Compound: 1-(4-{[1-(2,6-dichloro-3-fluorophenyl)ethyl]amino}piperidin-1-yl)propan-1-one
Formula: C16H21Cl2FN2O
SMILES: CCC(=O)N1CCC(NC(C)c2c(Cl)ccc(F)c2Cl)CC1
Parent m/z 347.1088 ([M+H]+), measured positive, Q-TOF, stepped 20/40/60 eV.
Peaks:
{"masses": [84.0811, 120.0373, 134.9999, 136.0076, 140.1074, 155.0063, 156.0138, 157.1340, 190.9830, 347.1094], "heights": [100, 29, 20, 20, 74, 39, 23, 59, 68, 79]}
Collision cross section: 172.1
